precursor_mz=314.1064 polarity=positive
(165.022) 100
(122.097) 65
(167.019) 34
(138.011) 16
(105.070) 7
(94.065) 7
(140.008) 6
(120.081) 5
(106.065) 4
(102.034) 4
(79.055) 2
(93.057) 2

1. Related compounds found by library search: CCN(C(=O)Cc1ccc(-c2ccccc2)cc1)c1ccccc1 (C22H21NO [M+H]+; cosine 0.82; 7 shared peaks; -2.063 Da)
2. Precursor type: [M+H]+
3. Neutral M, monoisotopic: 313.0982
4. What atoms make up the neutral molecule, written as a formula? C17H16ClN3O
5. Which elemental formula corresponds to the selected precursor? C17H17ClN3O+
6. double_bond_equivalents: 11
7. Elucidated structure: CCc1ccccc1NC(=O)CNc1cccc(Cl)c1C#N
8. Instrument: Bruker timsTOF Pro 2
9. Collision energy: 40 eV
10. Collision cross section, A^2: 172.7
